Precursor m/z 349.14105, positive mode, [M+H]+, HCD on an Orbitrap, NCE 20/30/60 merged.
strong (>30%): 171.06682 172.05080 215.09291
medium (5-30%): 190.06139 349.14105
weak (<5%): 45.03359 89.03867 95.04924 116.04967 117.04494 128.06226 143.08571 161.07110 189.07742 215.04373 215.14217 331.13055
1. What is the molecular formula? C18H16N6O2
2. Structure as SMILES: O=C(NCCn1cc(-c2ccco2)cn1)c1cnn(-c2ccccc2)n1
